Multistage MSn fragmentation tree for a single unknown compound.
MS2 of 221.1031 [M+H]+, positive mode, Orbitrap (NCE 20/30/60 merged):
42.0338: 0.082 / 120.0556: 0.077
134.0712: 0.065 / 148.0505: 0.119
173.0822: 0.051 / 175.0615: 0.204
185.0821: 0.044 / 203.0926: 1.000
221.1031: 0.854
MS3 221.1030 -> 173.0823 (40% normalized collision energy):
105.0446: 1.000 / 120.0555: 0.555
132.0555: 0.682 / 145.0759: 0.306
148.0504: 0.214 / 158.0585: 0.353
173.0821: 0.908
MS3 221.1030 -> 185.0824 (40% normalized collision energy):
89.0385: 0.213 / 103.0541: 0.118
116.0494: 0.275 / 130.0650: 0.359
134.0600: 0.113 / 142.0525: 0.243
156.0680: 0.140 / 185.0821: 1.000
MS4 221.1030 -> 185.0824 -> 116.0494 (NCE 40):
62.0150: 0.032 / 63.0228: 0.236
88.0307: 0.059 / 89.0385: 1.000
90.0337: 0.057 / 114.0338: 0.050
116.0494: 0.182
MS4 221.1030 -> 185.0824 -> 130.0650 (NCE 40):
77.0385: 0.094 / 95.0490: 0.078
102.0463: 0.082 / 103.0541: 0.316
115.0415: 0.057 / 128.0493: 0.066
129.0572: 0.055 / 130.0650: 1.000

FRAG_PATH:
C10H13N4O2+ -(CH4O2)-> C9H9N4+
C10H13N4O2+ -(H4O2)-> C10H9N4+ -(CHN3)-> C9H8N+
FORMULA: C10H12N4O2
SMILES: n1(CC)cc(-c2nn(C)cc2C(=O)O)cn1
